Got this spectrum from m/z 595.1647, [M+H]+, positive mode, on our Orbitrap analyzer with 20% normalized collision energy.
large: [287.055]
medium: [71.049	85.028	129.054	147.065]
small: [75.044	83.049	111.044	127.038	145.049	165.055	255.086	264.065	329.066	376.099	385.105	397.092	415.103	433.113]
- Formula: C27H30O15
- npclassifier: Shikimates and Phenylpropanoids; Flavonoids
- Which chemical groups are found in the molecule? phenol; alcohol; glycoside; benzene ring
- State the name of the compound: Kaempferol-3-O-glucosyl(1-2)rhamnoside
- Structure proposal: CC1OC(Oc2c(-c3ccc(O)cc3)oc3cc(O)cc(O)c3c2=O)C(OC2OC(CO)C(O)C(O)C2O)C(O)C1O
